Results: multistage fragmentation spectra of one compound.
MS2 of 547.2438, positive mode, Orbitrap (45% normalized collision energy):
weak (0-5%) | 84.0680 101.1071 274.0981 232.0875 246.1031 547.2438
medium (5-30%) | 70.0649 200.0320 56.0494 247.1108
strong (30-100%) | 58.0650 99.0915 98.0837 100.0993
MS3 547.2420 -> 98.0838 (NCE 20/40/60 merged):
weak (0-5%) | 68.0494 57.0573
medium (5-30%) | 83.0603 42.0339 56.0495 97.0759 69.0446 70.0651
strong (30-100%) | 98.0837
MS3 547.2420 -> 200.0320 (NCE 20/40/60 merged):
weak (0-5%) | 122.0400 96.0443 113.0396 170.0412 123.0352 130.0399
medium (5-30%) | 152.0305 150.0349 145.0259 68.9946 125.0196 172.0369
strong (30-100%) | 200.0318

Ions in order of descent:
C30H30F3N6O+ -(C25H20F3N4O)-> C5H10N2+
C30H30F3N6O+ -(C21H25N5)-> C9H5F3NO+
ADDUCT	[M+H]+
FORMULA	C30H29F3N6O
SMILES	CCc1ccc(C(=O)Nc2cc(CN3CCN(C)CC3)cc(C(F)(F)F)c2)cc1C#Cc1cnc2ccnn2c1
